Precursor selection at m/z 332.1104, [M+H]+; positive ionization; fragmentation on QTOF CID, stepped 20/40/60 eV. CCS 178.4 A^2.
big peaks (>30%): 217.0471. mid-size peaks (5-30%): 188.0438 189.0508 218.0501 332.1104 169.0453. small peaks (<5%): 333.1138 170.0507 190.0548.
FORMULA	C18H15F2NO3
SMILES	O=C(O)C1CCN(C(=O)c2ccc(-c3ccc(F)cc3)cc2F)C1
